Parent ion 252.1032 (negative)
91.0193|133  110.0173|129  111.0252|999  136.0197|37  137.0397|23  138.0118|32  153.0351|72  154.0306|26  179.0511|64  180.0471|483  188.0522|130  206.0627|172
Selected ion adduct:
[M-H]-
What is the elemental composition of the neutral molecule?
C13H16FNO3
Top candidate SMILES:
CCOC1CC(NC(=O)c2ccc(F)cc2O)C1
MS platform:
Bruker timsTOF Pro 2
Which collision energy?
40 eV
CCS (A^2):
162.2
